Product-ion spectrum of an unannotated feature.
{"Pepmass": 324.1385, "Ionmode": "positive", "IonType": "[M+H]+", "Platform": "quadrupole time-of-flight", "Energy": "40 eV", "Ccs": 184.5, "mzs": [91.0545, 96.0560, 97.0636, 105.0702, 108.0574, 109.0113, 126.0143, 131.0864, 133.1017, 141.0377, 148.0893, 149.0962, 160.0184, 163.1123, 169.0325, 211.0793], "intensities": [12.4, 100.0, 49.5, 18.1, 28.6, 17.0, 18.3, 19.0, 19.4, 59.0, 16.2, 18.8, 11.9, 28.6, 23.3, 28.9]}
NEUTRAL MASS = 323.1304
PRECURSOR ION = C15H22N3O3S+
FRAGMENTS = 211.0793 C11H15O2S+, 141.0377 C7H9OS+, 96.0560 C4H6N3+
DIAGNOSTIC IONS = 91.0545 = benzyl/tropylium
FORMULA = C15H21N3O3S
RDBE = 7
GROUPS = methoxy, aniline nitrogen, sulfonamide, benzene ring, pyrazole
SMILES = COc1cc(C)c(S(=O)(=O)Nc2c[nH]nc2C)cc1C(C)C
